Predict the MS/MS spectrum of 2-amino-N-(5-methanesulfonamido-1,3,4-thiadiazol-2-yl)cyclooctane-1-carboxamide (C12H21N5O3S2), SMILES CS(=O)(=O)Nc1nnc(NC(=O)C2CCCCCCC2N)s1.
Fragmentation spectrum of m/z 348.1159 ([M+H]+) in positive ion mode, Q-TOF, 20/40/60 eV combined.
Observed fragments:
73.994 = 79, 109.102 = 56 C8H13+, 114.128 = 32 C7H16N+, 116.015 = 414, 137.096 = 31 C9H13O+
141.995 = 52, 143.002 = 38 C3H3N4OS+, 154.123 = 190 C9H16NO+, 195.001 = 1000, 220.980 = 157 C4H5N4O3S2+
331.089 = 91 C12H19N4O3S2+, 348.116 = 635 C12H22N5O3S2+
